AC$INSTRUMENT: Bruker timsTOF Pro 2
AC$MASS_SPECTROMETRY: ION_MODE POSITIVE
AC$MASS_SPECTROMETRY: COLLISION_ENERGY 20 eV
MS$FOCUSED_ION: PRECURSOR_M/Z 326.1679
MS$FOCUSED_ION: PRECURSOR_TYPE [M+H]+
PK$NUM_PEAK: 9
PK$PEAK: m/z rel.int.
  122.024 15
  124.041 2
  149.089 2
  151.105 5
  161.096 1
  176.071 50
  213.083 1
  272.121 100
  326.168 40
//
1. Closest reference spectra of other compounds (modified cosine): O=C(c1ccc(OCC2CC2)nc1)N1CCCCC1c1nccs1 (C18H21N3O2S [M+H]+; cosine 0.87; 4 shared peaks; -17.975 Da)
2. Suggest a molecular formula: C16H21F2N3O2
3. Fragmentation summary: 272.121 C12H16F2N3O2+, 176.071 C10H10NO2+, 122.024 C6H4NO2+
4. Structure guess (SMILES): O=C(c1ccc(OCC2CC2)nc1)N1CCN(CC(F)F)CC1
5. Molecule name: 1-[6-(cyclopropylmethoxy)pyridine-3-carbonyl]-4-(2,2-difluoroethyl)piperazine
